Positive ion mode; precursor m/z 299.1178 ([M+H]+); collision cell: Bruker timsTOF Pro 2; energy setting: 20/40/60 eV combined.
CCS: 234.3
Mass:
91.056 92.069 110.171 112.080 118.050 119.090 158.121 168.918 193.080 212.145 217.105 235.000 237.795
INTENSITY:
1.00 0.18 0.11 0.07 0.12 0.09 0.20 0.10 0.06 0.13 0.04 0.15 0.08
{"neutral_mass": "298.1084", "formula": "C14H19ClN2O3", "groups": "amide, alcohol, methoxy, secondary amine, benzene ring, pyrrolidine, aryl chloride", "smiles": "COc1ccc(Cl)cc1CN(C)C(=O)C1CC(O)CN1"}
